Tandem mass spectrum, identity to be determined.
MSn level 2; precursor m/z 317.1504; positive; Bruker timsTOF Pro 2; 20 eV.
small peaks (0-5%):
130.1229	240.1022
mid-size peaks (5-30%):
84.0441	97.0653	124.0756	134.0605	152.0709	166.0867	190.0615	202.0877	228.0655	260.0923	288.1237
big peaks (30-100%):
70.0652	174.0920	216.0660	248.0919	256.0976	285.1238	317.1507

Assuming [M+H]+, what neutral mass results? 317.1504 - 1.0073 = 316.1431 Da.
45 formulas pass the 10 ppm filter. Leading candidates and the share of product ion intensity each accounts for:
C10H20N8O2S +0.4 ppm, 87%
C17H20N2O4 +2.6 ppm, 97%
C15H22F2N2OS +3.3 ppm, 88%
C11H21N6O3P +5.8 ppm, 97%
C10H17FN8O3 +7.5 ppm, 90%
Equal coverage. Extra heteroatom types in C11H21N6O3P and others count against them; C17H20N2O4 stands (+2.6 ppm, RDBE 9).
Given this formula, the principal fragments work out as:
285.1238 C16H17N2O3+, loss of methanol (CH4O)
256.0976 C15H14NO3+, loss of C2H7NO
248.0919 C13H14NO4+, loss of C4H7N
174.0920 C11H12NO+, loss of C6H9NO3
70.0652 C4H8N+, loss of C13H13NO4; pyrrolinium (proline/pyrrolidine immonium)
Identified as COC(=O)c1ccc(C)c(NC(=O)C2CC(=O)N(C3CC3)C2)c1 (molecular formula C17H20N2O4).
Some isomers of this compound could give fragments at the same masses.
